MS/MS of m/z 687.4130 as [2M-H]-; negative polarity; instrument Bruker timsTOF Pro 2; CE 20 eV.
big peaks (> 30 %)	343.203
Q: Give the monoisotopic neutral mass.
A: 344.2100
Q: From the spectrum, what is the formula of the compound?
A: C20H28N2O3
Q: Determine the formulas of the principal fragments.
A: 343.203 C20H27N2O3-
